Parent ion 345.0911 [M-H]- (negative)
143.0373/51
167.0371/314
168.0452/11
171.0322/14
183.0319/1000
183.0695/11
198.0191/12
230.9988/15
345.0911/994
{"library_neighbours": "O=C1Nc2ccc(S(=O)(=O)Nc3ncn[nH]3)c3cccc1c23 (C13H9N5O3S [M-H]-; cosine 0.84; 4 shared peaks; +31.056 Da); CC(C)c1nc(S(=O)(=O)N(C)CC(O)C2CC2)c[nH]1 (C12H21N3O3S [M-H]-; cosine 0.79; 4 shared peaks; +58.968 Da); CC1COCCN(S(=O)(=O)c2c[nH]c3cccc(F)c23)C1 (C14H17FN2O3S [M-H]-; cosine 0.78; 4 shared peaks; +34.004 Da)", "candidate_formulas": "C17H18N2O4S (-1.0 ppm), C11H17F3N2O7 (-1.2 ppm), C21H10N6 (+4.9 ppm); 48 CHNOPSFCl formulas within 5 ppm", "formula": "C17H18N2O4S", "rdbe": "10", "smiles": "C1(C)CN(S(=O)(=O)c2ccc3c4c(cccc24)C(=O)N3)CC(C)O1", "instrument": "Orbitrap ID-X", "collision_energy": "NCE 20/45/60 merged"}
